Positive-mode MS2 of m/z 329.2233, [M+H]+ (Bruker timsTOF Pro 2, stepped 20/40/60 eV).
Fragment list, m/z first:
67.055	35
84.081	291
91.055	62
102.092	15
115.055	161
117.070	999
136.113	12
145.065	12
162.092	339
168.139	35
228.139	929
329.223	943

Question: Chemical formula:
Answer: C20H28N2O2
Question: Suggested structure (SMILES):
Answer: COC1CCN(C2CCCC2NC(=O)C2Cc3ccccc3C2)C1
